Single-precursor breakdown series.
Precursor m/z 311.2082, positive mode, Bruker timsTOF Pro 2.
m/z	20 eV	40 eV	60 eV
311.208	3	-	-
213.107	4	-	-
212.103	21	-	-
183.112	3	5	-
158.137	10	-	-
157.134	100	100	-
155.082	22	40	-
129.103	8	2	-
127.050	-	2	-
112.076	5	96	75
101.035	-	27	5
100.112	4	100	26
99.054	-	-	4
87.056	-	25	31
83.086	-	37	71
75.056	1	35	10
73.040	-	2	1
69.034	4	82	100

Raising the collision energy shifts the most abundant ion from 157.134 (C8H17N2O+) to 69.034 (C4H5O+).
Determine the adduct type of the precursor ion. [M+H]+. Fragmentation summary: 212.103 C9H14N3O3+; 157.134 C8H17N2O+; 155.082 C7H11N2O2+; 112.076 C6H10NO+; 101.035 C3H5N2O2+; 100.112 C6H14N+; 87.056 C3H7N2O+; 83.086 C6H11+. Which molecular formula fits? C15H26N4O3. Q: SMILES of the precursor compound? C(=O)(NCCNC(=O)NCC(=O)NC1CCCCC1)C1CC1.
